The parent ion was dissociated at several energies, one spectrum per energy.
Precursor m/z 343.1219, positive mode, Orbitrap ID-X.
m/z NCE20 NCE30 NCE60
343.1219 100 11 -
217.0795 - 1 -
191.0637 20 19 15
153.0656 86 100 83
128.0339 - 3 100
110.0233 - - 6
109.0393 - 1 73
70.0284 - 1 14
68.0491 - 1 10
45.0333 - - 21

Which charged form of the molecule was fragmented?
[M+H]+
Label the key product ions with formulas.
191.0637 C10H11N2S+, 153.0656 C7H9N2O2+, 109.0393 C5H5N2O+, 70.0284 C3H4NO+, 68.0491 C4H6N+
What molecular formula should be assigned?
C17H18N4O2S
2D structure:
Cc1cc(C(=O)NCCn2nc(-c3cccs3)cc2C2CC2)no1
